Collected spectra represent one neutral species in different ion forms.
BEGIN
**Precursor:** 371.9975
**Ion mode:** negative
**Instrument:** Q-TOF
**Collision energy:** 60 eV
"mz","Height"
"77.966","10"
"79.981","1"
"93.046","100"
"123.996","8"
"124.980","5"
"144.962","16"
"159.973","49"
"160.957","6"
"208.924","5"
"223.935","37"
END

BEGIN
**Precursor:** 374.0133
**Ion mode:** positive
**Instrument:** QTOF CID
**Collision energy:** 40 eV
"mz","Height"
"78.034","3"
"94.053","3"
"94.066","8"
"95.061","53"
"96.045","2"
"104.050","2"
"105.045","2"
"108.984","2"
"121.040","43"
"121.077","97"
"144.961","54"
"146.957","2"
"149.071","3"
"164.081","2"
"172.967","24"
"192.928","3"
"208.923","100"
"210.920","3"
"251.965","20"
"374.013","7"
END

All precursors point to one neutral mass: 373.0048 from 371.9975 as [M-H]-; 373.0060 from 374.0133 as [M+H]+.
Formula: C14H13Cl2N3O3S. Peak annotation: from the [M+H]+ precursor, 208.923 C6H3Cl2O2S+; 144.961 C6H3Cl2+; 121.077 C7H9N2+; 121.040 C6H5N2O+; 95.061 C5H7N2+. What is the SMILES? CC(NS(=O)(=O)c1ccc(Cl)c(Cl)c1)C(=O)Nc1cccnc1.
